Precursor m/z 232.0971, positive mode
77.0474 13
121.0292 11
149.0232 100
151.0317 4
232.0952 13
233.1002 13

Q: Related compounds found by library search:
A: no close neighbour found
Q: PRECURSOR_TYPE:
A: [M+H-NH3]+
Q: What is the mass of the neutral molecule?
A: 248.1161
Q: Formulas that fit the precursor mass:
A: C13H16N2O3 (+1.1 ppm), C10H17FN2O4 (-3.5 ppm), C8H17ClN6O (+4.6 ppm), C8H16F4N2O2 (+6.4 ppm), C13H16F4 (-9.8 ppm); 11 CHNOPSFCl formulas within 10 ppm
Q: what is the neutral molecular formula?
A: C13H16N2O3
Q: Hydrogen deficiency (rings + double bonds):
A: 7
Q: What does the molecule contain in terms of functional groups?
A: amide, primary amine, benzene ring, piperidine
Q: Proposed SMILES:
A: c1ccc(C(=O)N2CCCC(N)C2)c2c1OCO2
Q: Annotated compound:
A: 1-(1,3-dioxaindane-4-carbonyl)piperidin-3-amine
Q: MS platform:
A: Bruker timsTOF Pro 2
Q: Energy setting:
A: 20/40/60 eV combined
Q: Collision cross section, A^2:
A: 145.4
